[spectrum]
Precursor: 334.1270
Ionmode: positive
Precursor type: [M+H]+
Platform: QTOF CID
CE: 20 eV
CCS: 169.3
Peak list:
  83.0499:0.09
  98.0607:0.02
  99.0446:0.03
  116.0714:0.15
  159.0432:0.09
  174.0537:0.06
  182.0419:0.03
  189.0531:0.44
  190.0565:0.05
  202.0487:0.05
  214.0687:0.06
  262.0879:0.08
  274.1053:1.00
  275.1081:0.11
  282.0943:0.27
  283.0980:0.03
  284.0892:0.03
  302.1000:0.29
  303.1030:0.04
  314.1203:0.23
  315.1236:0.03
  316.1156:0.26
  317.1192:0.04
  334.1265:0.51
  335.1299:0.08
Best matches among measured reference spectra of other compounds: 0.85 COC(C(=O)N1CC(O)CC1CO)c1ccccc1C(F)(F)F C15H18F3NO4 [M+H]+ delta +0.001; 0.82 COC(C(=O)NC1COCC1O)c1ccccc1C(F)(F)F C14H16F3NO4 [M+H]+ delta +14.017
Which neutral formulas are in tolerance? C15H18F3NO4 (+2.8 ppm), C13H15F4N5O (-4.7 ppm), C10H25ClN3O5P (-6.9 ppm), C18H15N5O2 (-8.6 ppm), C13H18ClF2N5O (+8.8 ppm); 61 CHNOPSFCl formulas within 10 ppm
Molecular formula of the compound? C15H18F3NO4
Which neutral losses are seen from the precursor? H2O (water) to 316.1156; FH (hydrogen fluoride) to 314.1203; CH4O (methanol) to 302.1000
Detected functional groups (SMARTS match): amide, alcohol, methoxy, benzene ring, trifluoromethyl
Tentative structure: COC(C(=O)NC1CCOCC1O)c1ccccc1C(F)(F)F
